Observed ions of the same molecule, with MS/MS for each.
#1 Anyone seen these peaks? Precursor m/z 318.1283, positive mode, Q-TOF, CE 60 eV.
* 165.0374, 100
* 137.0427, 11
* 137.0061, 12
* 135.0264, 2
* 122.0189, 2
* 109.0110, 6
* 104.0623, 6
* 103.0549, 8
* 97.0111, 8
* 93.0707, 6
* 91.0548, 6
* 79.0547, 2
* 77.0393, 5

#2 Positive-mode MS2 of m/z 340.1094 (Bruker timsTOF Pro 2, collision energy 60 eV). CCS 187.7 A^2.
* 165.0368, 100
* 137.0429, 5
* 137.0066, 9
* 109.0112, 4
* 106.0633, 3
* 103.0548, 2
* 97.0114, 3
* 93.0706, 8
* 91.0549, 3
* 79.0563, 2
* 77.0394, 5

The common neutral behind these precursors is 317.1210 from 318.1283 as [M+H]+, 317.1202 from 340.1094 as [M+Na]+.
{"formula": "C16H19N3O2S", "fragments": "from the [M+Na]+ precursor, 165.0368 C9H9OS+; 137.0429 C8H9S+; 137.0066 C7H5OS+; 109.0112 C6H5S+; 97.0114 C5H5S+", "smiles": "Cc1nc(C2CCCN2C(=O)c2cc3c(s2)CCCC3)no1", "name": "5-methyl-3-[1-(4,5,6,7-tetrahydro-1-benzothiophene-2-carbonyl)pyrrolidin-2-yl]-1,2,4-oxadiazole"}
